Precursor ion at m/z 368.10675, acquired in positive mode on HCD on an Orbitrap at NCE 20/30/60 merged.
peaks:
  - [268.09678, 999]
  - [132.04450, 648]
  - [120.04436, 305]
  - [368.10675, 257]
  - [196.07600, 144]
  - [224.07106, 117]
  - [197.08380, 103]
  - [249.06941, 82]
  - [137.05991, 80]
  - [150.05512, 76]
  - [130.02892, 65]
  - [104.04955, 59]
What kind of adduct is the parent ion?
[M+H]+
What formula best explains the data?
C19H17N3O3S
In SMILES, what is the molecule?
COc1cccc(C=Nc2ccccc2C(=O)Nc2nccs2)c1OC
Molecule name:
2-[(2,3-dimethoxybenzylidene)amino]-N-(1,3-thiazol-2-yl)benzamide
